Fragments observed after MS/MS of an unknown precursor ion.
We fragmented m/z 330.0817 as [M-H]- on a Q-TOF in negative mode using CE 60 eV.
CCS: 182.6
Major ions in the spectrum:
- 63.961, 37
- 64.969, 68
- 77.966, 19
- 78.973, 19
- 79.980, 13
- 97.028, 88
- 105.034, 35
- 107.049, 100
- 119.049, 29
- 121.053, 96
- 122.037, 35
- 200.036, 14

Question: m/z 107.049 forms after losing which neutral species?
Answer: C7H10FNO4S
Question: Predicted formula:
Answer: C14H18FNO5S
Question: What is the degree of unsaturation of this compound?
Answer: 6
Question: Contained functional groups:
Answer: carboxylic acid, methoxy, sulfonamide, benzene ring, pyrrolidine
Question: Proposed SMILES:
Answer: COc1ccc(C)cc1S(=O)(=O)N1CCC(C(F)C(=O)O)C1
